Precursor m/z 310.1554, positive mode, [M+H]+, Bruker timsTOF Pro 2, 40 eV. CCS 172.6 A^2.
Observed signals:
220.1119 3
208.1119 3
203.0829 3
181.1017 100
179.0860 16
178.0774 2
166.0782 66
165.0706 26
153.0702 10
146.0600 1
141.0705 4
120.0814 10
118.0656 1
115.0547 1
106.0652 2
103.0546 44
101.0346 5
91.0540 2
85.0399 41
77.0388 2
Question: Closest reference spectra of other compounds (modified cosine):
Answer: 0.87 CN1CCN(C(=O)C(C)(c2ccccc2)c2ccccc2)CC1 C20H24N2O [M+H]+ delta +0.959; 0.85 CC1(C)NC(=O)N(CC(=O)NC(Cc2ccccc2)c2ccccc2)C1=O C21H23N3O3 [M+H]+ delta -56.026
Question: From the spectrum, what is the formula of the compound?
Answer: C18H19N3O2
Question: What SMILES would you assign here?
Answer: O=C1NCC(C(=O)NCC(c2ccccc2)c2ccccc2)N1
